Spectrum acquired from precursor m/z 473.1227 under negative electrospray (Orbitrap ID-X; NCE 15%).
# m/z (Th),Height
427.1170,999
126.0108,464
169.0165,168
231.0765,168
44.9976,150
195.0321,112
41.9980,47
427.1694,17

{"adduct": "[M+HCOO]-", "neutral_mass": "428.1251", "formula": "C21H21ClN4O4", "fragments": "427.1170 C21H20ClN4O4-, 231.0765 C12H11N2O3-, 41.9980 CNO-", "neutral_losses": "CH2O2 (formic acid from the adduct) to 427.1170", "groups": "methoxy; urea; benzene ring; aryl chloride", "smiles": "c1(-c2ccc(=O)n(CCNC(=O)Nc3ccccc3Cl)n2)ccc(OC)c(OC)c1"}
